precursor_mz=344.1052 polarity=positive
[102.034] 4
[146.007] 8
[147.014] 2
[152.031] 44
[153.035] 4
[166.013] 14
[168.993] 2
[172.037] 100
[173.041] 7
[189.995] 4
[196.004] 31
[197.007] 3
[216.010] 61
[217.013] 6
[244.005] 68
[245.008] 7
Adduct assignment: [M+H]+. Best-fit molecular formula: C15H16F3N3OS. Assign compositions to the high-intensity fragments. 244.005 C10H5F3NOS+, 216.010 C9H5F3NS+. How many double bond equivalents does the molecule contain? 8. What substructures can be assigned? amide, primary amine, pyridine, pyrrolidine, thiophene, trifluoromethyl. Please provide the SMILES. NCC1CCN(C(=O)c2sc3nc(C(F)(F)F)ccc3c2C)C1. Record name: 1-{1-[3-methyl-6-(trifluoromethyl)thieno[2,3-b]pyridine-2-carbonyl]pyrrolidin-3-yl}methanamine. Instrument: Bruker timsTOF Pro 2. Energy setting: 60 eV.
